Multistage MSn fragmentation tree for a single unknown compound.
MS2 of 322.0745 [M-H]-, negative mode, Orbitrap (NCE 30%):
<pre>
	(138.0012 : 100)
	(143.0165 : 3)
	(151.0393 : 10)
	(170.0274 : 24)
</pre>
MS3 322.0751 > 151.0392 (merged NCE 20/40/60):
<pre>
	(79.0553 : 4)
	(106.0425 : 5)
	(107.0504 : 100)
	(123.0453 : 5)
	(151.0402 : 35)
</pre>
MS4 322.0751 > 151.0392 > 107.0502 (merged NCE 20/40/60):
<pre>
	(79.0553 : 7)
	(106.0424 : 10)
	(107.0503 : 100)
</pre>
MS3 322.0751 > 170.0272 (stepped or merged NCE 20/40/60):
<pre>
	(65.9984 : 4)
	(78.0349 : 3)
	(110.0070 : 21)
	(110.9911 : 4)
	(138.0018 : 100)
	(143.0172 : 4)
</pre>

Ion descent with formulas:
C15H16NO5S- -(C7H9NO2S)-> C8H7O3- -(CO2)-> C7H7O-
C15H16NO5S- -(C8H8O3)-> C7H8NO2S-
1. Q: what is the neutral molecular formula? C15H17NO5S
2. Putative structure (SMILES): c1(C)cc(C(=O)OC)c(NC(=O)C2CC=CCC2C(=O)O)s1
